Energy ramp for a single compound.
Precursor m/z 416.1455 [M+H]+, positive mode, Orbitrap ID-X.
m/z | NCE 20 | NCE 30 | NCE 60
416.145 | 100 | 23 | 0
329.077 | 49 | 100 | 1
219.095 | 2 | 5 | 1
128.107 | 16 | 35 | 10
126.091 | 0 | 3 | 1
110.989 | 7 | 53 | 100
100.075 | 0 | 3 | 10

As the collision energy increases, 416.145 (C21H26N3O2S2+) gives way to 110.989 (C5H3OS+) as the dominant ion.
formula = C21H25N3O2S2
smiles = CCc1ccc2nc(N(CCCN3CCOCC3)C(=O)c3cccs3)sc2c1
